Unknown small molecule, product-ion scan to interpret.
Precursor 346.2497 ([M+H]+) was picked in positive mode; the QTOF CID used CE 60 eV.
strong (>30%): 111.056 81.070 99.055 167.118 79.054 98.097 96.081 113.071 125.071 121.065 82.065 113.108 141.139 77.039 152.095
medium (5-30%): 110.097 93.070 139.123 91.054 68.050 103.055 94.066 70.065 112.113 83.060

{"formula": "C20H31N3O2", "smiles": "CC(C)Oc1ccc(CCNC(=O)N2CCC3CCC(C2)N3C)cc1", "name": "9-methyl-N-{2-[4-(propan-2-yloxy)phenyl]ethyl}-3,9-diazabicyclo[4.2.1]nonane-3-carboxamide"}
